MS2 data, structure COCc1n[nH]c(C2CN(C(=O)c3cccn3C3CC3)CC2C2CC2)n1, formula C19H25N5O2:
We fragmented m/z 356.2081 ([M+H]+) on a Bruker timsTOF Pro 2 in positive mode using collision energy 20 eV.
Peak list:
[134.060   100, 356.208   77, 249.135   59, 217.109   15, 106.066   9, 263.187   5, 188.083   2]
CCS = 185.2
